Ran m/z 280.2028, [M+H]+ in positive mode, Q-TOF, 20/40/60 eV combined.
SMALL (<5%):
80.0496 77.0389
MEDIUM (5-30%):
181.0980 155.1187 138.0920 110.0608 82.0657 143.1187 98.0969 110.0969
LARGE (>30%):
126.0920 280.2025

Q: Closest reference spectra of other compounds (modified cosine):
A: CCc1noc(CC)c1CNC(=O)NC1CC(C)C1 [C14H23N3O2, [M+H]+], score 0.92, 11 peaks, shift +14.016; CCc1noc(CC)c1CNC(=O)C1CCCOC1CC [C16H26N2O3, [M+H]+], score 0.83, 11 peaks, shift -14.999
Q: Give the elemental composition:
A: C15H25N3O2
Q: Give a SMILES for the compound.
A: CCc1noc(CC)c1CNC(=O)NC1CCCC1C
